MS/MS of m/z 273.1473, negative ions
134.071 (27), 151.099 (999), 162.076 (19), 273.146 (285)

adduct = [M-H]-
candidate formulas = C13H18N6O (+1.3 ppm), C8H18F4N6 (+6.1 ppm), C12H22N2O5 (+6.2 ppm), C7H20F2N6O3 (-7.0 ppm), C17H22O3 (-8.5 ppm); 14 CHNOPSFCl formulas within 10 ppm
formula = C13H18N6O
precursor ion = C13H17N6O-
fragments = 151.099 C7H11N4-
smiles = Cn1cc(CC(=O)N2CCCCC2c2nc[nH]n2)cn1
instrument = Bruker timsTOF Pro 2
collision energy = 20 eV
ccs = 171.0
